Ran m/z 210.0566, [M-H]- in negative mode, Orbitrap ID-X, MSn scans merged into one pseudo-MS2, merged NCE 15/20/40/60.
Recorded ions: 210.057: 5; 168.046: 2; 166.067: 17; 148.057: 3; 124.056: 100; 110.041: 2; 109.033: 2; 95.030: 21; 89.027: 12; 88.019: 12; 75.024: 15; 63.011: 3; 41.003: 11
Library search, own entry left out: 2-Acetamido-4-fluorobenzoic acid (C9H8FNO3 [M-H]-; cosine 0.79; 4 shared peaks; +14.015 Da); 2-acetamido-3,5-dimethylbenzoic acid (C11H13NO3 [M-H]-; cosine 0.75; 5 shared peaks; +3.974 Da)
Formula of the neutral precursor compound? C10H10FNO3
Can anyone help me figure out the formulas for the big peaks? 166.067 C9H9FNO-; 124.056 C7H7FN-; 95.030 C6H4F-; 75.024 C6H3-; 41.003 C2HO-
2D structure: CC(=O)N(C)c1c(F)cccc1C(=O)O
